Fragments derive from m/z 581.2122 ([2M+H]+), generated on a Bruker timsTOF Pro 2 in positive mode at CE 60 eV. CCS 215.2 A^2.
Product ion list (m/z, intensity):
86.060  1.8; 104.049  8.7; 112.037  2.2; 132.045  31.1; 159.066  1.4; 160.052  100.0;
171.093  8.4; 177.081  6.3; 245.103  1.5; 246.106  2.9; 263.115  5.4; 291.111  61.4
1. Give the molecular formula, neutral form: C13H14N4O4
2. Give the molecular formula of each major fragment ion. 263.115 C12H15N4O3+, 160.052 C8H6N3O+
3. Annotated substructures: carboxylic acid, amide, benzene ring
4. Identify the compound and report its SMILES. Cn1nnc2cc(C(=O)NC3CCOC3C(=O)O)ccc21
